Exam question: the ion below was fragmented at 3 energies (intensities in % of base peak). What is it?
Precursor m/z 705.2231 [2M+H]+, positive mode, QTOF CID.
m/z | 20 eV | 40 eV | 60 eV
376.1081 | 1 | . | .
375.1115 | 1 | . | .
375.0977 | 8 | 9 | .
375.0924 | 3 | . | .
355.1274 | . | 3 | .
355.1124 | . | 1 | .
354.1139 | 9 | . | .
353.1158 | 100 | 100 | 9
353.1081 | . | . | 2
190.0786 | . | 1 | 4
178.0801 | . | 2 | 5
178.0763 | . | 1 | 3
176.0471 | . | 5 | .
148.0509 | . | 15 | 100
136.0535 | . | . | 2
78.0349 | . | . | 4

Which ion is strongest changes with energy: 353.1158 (C17H14FN6O2+) at the low end, 148.0509 (C7H6N3O+) at the high end.
{"fragments": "353.1158 C17H14FN6O2+, 148.0509 C7H6N3O+", "formula": "C17H13FN6O2", "smiles": "n1(-c2ccc(NC(=O)Cn3nc4ccccn4c3=O)cc2F)cccn1"}
